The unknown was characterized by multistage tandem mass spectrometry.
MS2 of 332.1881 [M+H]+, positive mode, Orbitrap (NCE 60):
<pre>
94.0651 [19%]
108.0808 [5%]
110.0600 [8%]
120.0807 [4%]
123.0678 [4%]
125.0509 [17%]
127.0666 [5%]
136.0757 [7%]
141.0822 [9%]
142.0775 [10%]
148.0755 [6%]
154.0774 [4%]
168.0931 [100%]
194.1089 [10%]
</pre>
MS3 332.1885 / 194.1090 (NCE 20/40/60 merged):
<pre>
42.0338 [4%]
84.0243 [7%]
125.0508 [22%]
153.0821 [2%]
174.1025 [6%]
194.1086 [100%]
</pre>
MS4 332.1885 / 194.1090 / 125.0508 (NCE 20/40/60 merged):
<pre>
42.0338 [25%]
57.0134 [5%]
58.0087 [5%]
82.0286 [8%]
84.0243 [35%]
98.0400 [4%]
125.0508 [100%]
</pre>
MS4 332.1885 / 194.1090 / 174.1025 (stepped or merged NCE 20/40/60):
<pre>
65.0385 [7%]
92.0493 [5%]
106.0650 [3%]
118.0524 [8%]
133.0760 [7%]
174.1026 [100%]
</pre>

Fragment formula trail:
C17H23FN5O+, minus C7H10N2O gives C10H13FN3+, minus C4H7N gives C6H6FN2+
C17H23FN5O+, minus C7H10N2O gives C10H13FN3+, minus FH gives C10H12N3+
formula: C17H22FN5O
smiles: Cc1nc(C)c(F)c(N2CCN(Cc3ccn(C)c(=O)c3)CC2)n1
